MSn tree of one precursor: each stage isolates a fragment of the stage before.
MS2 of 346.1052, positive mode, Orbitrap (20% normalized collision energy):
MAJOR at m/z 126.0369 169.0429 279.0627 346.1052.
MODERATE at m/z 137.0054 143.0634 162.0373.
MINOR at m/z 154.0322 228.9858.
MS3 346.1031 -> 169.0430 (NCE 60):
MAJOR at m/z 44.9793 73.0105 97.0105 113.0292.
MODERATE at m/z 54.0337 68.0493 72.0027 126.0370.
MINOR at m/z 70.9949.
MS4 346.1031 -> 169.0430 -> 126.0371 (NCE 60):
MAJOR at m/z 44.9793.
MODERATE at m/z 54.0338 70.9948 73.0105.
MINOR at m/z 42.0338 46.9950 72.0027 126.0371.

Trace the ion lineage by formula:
C17H20N3OS2+ -(C10H11NS)-> C7H9N2OS+ -(CHNO)-> C6H8NS+
{"adduct": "[M+H]+", "formula": "C17H19N3OS2", "smiles": "Cc1csc(CCNC(=O)CC(c2ccsc2)n2cccc2)n1", "name": "EiM08-39271"}
